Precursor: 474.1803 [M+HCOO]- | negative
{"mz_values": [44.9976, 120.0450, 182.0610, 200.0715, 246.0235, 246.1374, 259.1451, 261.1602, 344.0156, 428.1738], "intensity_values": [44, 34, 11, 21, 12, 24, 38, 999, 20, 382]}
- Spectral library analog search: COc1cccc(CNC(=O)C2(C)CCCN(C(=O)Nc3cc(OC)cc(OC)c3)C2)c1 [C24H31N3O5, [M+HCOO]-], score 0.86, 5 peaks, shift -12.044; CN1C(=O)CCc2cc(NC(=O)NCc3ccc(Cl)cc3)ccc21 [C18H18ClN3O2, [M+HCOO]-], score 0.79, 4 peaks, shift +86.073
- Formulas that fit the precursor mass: C23H28ClN3O3 (+0.4 ppm), C12H26F2N9O4P (+1.8 ppm), C19H29FN3O5P (-1.8 ppm), C24H23N5O3 (+4.7 ppm); 61 CHNOPSFCl formulas within 5 ppm
- What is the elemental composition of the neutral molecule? C23H28ClN3O3
- Give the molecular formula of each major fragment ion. 428.1738 C23H27ClN3O3-, 261.1602 C15H21N2O2-, 259.1451 C15H19N2O2-, 120.0450 C7H6NO-
- What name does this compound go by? N1-(3-CHLORO-4-METHYLPHENYL)-N4-[(3-METHOXYPHENYL)METHYL]-4-METHYLPIPERIDINE-1,4-DICARBOXAMIDE
- In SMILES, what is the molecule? COc1cccc(CNC(=O)C2(C)CCN(C(=O)Nc3ccc(C)c(Cl)c3)CC2)c1
- Instrument: Orbitrap ID-X
- Energy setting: NCE 15/20/60 merged
